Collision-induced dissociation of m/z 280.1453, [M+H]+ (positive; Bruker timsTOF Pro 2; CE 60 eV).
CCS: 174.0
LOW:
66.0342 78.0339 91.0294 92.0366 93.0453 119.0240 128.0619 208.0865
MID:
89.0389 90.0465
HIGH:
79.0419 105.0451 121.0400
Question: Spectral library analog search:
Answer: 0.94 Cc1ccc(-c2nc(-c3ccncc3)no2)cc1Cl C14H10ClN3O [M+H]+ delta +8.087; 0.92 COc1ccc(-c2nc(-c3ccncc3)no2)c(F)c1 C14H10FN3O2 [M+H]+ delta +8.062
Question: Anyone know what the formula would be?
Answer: C17H17N3O
Question: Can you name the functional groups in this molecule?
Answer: benzene ring, pyridine
Question: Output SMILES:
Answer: n1c(-c2ccncc2)noc1-c1ccccc1CC(C)C
